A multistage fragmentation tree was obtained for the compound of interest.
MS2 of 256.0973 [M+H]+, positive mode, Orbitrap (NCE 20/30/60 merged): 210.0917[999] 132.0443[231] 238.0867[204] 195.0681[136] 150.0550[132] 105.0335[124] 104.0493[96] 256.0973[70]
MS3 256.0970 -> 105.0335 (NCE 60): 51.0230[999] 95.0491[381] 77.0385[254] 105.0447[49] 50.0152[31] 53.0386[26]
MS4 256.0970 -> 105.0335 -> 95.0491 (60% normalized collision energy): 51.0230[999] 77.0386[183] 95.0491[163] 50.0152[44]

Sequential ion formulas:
C15H14NO3+ -(C8H9NO2)-> C7H5O+
Provide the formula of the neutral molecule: C15H13NO3. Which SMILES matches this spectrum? Nc1c(CC(=O)O)cccc1C(=O)c1ccccc1. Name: Amfenac.
